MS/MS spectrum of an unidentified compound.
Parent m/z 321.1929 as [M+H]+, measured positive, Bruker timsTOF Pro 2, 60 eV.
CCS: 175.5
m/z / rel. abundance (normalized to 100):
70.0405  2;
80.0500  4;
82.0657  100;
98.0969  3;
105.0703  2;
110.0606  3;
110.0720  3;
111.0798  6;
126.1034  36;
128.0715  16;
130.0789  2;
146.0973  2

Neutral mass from [M+H]+: 321.1929 - 1.0073 = 320.1856 Da.
18 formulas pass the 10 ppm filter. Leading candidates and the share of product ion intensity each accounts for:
C13H25FN4O4 -1.1 ppm, 99%
C16H24N4O3 +2.4 ppm, 100%
C10H25N8O2P +5.7 ppm, 99%
C9H21FN10O2 +7.3 ppm, 100%
Tied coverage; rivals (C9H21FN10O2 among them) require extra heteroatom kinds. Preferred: C16H24N4O3, +2.4 ppm, RDBE 7.
Interpreting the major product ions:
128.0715 C6H10NO2+, loss of C10H15N3O
126.1034 C6H12N3+, loss of C10H13NO3
110.0606 C6H8NO+, loss of C10H17N3O2
98.0969 C6H12N+, loss of C10H13N3O3
82.0657 C5H8N+, loss of C11H17N3O3
80.0500 C5H6N+, loss of C11H19N3O3
Give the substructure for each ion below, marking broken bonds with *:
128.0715 *NC1CC(C(=O)O)CC1*
126.1034 *n1cc(C(C)(C)C)nn1
110.0606 *CC(*)NC(=O)C1CC1
Thus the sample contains (3S,4R)-3-(4-tert-butyl-1H-1,2,3-triazol-1-yl)-4-cyclopropaneamidocyclopentane-1-carboxylic acid (C16H24N4O3), drawn as OC(=O)C1CC(NC(=O)C2CC2)C(n2cc(C(C)(C)C)nn2)C1.
